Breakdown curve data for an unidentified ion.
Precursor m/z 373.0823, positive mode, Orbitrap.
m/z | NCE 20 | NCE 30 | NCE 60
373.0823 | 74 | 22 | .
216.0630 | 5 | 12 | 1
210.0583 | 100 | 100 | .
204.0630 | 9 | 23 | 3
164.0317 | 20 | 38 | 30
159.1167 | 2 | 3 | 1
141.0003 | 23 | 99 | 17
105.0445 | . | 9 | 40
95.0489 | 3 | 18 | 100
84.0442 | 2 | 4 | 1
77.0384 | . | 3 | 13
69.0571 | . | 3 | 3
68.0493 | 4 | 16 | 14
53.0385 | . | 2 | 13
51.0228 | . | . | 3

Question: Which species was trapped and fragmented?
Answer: [M+H]+
Question: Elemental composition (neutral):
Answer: C16H15F3N2O3S
Question: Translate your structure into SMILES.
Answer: O=S(=O)(c1ccccc1)N1CCC(Oc2cc(C(F)(F)F)ccn2)C1
